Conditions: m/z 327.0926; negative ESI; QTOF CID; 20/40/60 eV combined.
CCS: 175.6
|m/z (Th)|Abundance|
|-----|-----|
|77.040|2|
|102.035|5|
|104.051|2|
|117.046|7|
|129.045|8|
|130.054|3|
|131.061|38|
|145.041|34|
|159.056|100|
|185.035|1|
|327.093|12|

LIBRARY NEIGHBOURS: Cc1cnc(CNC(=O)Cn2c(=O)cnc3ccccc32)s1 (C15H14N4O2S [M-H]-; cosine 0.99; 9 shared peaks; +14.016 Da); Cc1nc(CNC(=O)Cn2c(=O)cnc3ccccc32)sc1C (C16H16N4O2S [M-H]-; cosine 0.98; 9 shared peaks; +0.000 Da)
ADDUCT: [M-H]-
FORMULA: C16H16N4O2S
PRECURSOR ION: C16H15N4O2S-
SMILES: CCc1cnc(CNC(=O)Cn2c(=O)cnc3ccccc32)s1
